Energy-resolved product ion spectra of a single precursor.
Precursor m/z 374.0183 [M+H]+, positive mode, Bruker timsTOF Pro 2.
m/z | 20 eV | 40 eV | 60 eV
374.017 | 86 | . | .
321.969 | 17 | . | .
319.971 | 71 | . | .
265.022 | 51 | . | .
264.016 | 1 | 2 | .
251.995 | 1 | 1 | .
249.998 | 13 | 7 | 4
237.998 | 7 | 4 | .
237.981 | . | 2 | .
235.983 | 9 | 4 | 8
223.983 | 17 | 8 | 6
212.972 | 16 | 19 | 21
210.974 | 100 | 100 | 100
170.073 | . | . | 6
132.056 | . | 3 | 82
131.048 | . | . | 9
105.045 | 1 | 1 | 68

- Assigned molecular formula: C13H16BrN3O3S
- Canonical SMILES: N(c1ncc2[nH]ccc2c1Br)S(=O)(=O)CCOCC1CC1
- Name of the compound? N-{4-bromo-1H-pyrrolo[2,3-c]pyridin-5-yl}-2-(cyclopropylmethoxy)ethane-1-sulfonamide
